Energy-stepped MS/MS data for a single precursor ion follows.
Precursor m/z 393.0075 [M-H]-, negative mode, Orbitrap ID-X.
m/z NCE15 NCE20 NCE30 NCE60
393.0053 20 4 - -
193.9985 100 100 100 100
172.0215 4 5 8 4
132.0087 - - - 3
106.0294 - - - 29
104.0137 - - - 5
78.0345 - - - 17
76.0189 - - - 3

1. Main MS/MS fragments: 193.9985 C7H4ClF3N-; 106.0294 C6H4NO-; 78.0345 C5H4N-
2. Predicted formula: C15H8ClF5N2O3
3. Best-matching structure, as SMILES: O=C(Nc1ccc2c(c1)OC(F)(F)O2)Nc1ccc(Cl)c(C(F)(F)F)c1
